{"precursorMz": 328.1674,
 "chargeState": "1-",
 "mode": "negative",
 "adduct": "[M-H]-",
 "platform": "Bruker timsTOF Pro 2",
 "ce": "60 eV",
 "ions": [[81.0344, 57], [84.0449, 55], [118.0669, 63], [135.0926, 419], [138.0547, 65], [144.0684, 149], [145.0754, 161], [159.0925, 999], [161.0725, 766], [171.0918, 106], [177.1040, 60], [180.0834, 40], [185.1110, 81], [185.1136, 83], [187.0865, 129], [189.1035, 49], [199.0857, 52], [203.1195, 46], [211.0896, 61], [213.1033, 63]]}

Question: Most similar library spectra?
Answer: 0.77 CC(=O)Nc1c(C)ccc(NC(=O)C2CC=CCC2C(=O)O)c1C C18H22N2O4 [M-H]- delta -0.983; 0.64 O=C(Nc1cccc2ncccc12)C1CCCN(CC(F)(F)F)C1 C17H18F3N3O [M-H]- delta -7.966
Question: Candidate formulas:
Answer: C18H23N3O3 (+2.2 ppm), C13H21F2N7O (-8.8 ppm), C12H28ClN3O5 (+8.9 ppm); 36 CHNOPSFCl formulas within 10 ppm
Question: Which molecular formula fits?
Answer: C18H23N3O3
Question: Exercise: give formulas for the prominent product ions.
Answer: 161.0725 C9H9N2O-, 159.0925 C10H11N2-, 135.0926 C8H11N2-
Question: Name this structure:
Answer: 1-cyclopropyl-N-(3-acetamido-2,4-dimethylphenyl)-5-oxopyrrolidine-3-carboxamide
Question: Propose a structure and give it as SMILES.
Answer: CC(=O)Nc1c(C)ccc(NC(=O)C2CC(=O)N(C3CC3)C2)c1C
